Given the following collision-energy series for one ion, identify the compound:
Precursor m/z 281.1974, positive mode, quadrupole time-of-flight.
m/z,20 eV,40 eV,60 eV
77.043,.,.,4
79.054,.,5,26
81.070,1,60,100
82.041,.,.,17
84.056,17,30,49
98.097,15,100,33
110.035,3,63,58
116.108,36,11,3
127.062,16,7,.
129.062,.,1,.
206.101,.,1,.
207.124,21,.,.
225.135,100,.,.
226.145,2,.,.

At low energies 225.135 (C10H17N4O2+) dominates the spectrum; 81.070 (C6H9+) does so at high energies.
adduct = [M+H]+
formula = C14H24N4O2
smiles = CC(C)(C)n1nccc1NC(=O)NC1CCCCC1O
